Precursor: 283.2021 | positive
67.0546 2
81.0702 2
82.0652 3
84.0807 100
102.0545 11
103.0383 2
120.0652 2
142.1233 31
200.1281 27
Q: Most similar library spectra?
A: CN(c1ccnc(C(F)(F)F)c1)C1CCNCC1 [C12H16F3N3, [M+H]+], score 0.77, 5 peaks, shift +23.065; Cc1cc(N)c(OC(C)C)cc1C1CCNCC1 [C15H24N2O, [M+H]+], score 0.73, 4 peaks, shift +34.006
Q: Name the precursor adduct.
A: [M+H]+
Q: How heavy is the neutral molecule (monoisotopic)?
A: 282.1943
Q: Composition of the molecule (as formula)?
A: C15H26N2O3
Q: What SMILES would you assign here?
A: O=C(COC1CCNCC1)N1CCOC2CCCCC21
Q: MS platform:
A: Bruker timsTOF Pro 2
Q: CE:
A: 40 eV
Q: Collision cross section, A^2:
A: 169.4
